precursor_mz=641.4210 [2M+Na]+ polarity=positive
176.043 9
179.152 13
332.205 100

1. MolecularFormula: C15H27N5O2
2. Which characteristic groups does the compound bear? methoxy, tertiary amine, urea, pyrrolidine, pyrazole
3. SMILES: COc1cc(NC(=O)NCC2CCN(C(C)(C)C)C2)nn1C
4. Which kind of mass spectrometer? Bruker timsTOF Pro 2
5. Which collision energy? stepped 20/40/60 eV
6. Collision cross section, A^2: 273.1
